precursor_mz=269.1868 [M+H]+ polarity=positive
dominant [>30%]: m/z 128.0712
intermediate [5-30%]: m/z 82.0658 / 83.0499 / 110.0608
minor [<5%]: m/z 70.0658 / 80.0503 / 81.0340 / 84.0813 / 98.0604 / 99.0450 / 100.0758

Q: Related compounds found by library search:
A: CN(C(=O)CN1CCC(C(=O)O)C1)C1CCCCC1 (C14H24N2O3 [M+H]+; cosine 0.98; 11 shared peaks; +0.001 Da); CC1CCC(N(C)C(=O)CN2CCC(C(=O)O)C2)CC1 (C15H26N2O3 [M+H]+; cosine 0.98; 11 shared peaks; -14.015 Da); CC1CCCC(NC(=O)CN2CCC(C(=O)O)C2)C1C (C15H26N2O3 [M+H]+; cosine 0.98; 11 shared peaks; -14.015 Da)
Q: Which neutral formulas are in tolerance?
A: C7H24N8OS (+0.5 ppm), C14H24N2O3 (+3.1 ppm), C12H26F2N2S (+3.9 ppm), C8H25N6O2P (+6.9 ppm), C7H21FN8O2 (+8.8 ppm); 10 CHNOPSFCl formulas within 10 ppm
Q: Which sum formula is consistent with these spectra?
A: C14H24N2O3
Q: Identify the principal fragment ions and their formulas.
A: 128.0712 C6H10NO2+; 110.0608 C6H8NO+; 82.0658 C5H8N+
Q: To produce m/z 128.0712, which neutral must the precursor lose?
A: C8H15NO
Q: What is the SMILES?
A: CC1CCCCC1NC(=O)CN1CCC(C(=O)O)C1
Q: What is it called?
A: 1-{[(2-methylcyclohexyl)carbamoyl]methyl}pyrrolidine-3-carboxylic acid
Q: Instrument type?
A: Bruker timsTOF Pro 2
Q: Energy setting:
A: 60 eV
Q: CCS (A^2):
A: 169.8
